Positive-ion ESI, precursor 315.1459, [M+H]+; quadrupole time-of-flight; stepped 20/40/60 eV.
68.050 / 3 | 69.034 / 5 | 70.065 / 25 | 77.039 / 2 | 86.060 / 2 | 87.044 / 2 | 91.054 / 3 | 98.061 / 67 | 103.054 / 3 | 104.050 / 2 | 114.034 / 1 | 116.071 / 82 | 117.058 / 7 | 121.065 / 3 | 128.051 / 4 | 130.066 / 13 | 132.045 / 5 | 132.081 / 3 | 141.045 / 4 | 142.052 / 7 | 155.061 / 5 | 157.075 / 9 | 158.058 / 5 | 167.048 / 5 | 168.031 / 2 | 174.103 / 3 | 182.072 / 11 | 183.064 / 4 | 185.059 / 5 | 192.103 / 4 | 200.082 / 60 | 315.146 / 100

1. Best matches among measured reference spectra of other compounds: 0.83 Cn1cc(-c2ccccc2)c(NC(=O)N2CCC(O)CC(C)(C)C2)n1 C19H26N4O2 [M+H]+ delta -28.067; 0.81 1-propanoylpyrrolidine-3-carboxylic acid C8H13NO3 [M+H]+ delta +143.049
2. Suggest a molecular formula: C16H18N4O3
3. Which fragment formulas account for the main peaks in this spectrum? 200.082 C11H10N3O+, 182.072 C11H8N3+, 116.071 C5H10NO2+, 98.061 C5H8NO+, 70.065 C4H8N+
4. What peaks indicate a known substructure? 70.065 = pyrrolinium (proline/pyrrolidine immonium)
5. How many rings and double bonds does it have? 10
6. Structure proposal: Cn1cc(-c2ccccc2)c(NC(=O)N2CCC(C(=O)O)C2)n1
7. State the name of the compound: 1-[(1-methyl-4-phenyl-1H-pyrazol-3-yl)carbamoyl]pyrrolidine-3-carboxylic acid
